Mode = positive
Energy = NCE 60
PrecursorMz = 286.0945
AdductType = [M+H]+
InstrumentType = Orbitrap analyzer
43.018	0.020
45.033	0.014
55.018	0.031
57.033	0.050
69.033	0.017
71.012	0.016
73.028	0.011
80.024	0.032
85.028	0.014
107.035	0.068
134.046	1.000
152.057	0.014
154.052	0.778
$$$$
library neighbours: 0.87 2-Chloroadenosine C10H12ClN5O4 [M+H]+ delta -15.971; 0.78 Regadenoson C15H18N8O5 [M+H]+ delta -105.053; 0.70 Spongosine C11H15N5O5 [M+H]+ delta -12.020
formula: C10H12FN5O4
fragments: 154.052 C5H5FN5+; 134.046 C5H4N5+; 57.033 C3H5O+
neutral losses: C5H8O4 (an anhydropentose) to 154.052
smiles: Nc1nc(F)nc2c1ncn2C1OC(CO)C(O)C1O
name: Fludarabine
